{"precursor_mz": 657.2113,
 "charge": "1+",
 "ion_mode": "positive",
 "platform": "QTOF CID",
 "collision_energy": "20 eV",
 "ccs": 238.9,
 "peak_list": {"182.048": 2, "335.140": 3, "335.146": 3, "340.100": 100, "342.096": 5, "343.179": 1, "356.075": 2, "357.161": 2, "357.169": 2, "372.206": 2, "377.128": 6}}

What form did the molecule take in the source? [2M+Na]+. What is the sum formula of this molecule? C14H20FNO4S. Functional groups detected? ester, methoxy, sulfonamide, benzene ring, aryl fluoride. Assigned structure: COC(=O)C(C)CS(=O)(=O)NC(C)(C)c1cccc(F)c1.
